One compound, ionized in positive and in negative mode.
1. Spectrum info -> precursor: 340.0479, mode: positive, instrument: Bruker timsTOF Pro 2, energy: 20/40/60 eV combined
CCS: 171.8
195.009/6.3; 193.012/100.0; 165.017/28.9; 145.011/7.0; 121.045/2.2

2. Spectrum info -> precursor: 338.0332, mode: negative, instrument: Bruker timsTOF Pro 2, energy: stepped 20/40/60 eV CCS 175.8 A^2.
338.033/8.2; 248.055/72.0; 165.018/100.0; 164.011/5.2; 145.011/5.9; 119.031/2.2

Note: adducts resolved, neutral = 339.0406 from 340.0479 as [M+H]+; 339.0405 from 338.0332 as [M-H]-.
Question: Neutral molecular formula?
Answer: C15H14FNO3S2
Question: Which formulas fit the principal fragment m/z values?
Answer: from the [M-H]- precursor, 248.055 C13H11FNOS-, 165.018 C9H6FS-, 164.011 C9H5FS-, 145.011 C9H5S-
Question: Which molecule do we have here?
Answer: 3-(4-fluoro-3-methyl-1-benzothiophene-2-amido)thiolane-3-carboxylic acid
Question: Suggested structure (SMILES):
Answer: Cc1c(C(=O)NC2(C(=O)O)CCSC2)sc2cccc(F)c12
